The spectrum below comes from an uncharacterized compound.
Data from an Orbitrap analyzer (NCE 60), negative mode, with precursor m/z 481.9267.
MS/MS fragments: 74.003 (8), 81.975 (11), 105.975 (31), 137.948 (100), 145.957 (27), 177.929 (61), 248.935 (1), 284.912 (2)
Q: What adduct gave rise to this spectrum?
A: [M-H]-
Q: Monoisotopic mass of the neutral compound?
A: 482.9340
Q: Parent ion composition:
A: C18H10Cl2N3O3S3-
Q: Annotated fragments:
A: 177.929 C5H2Cl2NS-; 137.948 C5NS2-; 105.975 C5NS-
Q: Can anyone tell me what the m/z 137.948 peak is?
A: C5NS2-
Q: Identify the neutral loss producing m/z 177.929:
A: C13H8N2O3S2
Q: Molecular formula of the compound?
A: C18H11Cl2N3O3S3
Q: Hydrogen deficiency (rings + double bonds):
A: 14
Q: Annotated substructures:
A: amide, nitrile, benzene ring, pyridine, thiophene, aryl chloride
Q: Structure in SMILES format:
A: C(#N)c1cc(C(=O)Nc2ccc(S(C)(=O)=O)cc2)sc1Sc1c(Cl)cncc1Cl
